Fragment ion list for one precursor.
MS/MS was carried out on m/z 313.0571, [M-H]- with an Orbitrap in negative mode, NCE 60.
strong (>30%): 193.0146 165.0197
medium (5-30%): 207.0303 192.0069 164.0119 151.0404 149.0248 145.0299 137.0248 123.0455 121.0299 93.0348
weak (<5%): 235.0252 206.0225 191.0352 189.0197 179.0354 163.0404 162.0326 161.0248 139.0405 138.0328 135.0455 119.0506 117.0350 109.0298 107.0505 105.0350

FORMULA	C13H14O9
CLASS	Benzenoids / Benzene and substituted derivatives
NP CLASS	Shikimates and Phenylpropanoids > Coumarins
SMILES	O=C1OC2C(OC(CO)C(O)C2O)c2c1cc(O)c(O)c2O
NAME	Norbergenin
